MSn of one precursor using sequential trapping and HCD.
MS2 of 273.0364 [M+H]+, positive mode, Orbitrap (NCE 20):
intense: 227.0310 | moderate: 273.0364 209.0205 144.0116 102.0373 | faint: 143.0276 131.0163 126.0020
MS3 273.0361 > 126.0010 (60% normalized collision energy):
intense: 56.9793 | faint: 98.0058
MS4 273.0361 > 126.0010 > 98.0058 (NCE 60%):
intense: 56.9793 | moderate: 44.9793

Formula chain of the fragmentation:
C10H13N2O3S2+ -(C5H9NO2S)-> C5H4NOS+ -(CO)-> C4H4NS+
FORMULA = C10H12N2O3S2
SMILES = Cc1nc(C(=O)NC2(C(=O)O)CCSC2)cs1
